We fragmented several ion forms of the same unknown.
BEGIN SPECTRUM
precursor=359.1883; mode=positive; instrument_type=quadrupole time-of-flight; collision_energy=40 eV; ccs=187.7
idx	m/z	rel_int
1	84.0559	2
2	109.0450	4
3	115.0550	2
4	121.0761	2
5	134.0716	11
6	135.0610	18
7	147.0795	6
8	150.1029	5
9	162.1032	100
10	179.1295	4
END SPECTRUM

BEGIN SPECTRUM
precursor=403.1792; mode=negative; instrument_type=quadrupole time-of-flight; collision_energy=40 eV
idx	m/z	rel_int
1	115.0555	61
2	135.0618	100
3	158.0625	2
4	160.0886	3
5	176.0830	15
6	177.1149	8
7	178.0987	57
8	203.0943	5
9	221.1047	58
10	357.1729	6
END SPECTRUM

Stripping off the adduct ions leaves 358.1810 from 359.1883 as [M+H]+, 358.1810 from 403.1792 as [M+HCOO]-.
{"formula": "C19H23FN4O2", "fragments": "from the [M+HCOO]- precursor, 221.1047 C10H13N4O2-; 178.0987 C9H12N3O-; 176.0830 C9H10N3O-; 135.0618 C9H8F-; 115.0555 C9H7-", "smiles": "O=C(CC=Cc1ccccc1F)NCC1CC(c2nnc(C)[nH]2)CC1O", "name": "4-(2-fluorophenyl)-N-{[(1R,2R,4S)-2-hydroxy-4-(5-methyl-4H-1,2,4-triazol-3-yl)cyclopentyl]methyl}but-3-enamide"}
